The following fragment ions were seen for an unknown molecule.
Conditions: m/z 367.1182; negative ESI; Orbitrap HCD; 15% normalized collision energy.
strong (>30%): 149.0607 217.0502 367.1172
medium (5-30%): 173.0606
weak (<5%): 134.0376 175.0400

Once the [M-H]- adduct is accounted for, M = 367.1182 + 1.0073 = 368.1255 Da.
Against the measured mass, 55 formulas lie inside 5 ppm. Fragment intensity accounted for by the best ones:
C19H22F2O3S -0.8 ppm, 100%
C16H21ClN4O4 +0.9 ppm, 100%
C21H20O6 -1.4 ppm, 100%
C15H21N4O5P +1.4 ppm, 100%
Rather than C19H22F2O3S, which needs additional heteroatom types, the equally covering C21H20O6 is selected (-1.4 ppm, RDBE 12).
How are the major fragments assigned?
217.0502 C12H9O4-, loss of C9H10O2
175.0400 C10H7O3-, loss of C11H12O3
173.0606 C11H9O2-, loss of C10H10O4
149.0607 C9H9O2-, loss of C12H10O4
State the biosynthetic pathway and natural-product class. Shikimates and Phenylpropanoids; Diarylheptanoids
Most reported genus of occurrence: Curcuma
Everything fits curcumin, C21H20O6, SMILES COc1cc(C=CC(=O)CC(=O)C=Cc2ccc(O)c(OC)c2)ccc1O.
